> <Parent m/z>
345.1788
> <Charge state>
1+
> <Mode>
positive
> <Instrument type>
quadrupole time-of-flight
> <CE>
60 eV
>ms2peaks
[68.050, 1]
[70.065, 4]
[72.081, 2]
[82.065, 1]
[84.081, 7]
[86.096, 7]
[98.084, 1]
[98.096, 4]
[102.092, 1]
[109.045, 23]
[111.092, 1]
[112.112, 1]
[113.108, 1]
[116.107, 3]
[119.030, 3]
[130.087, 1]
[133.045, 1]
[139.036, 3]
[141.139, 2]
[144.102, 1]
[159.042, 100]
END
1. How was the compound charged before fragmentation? [M+H]+
2. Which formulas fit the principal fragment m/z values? 159.042 C8H6F3+; 139.036 C8H5F2+; 109.045 C7H6F+; 98.096 C6H12N+; 86.096 C5H12N+; 84.081 C5H10N+; 70.065 C4H8N+
3. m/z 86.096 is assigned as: C5H12N+
4. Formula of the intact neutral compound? C17H23F3N2O2
5. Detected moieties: carboxylic acid, tertiary amine, benzene ring, trifluoromethyl
6. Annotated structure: O=C(O)C(CC)N1CCCN(Cc2ccc(C(F)(F)F)cc2)CC1
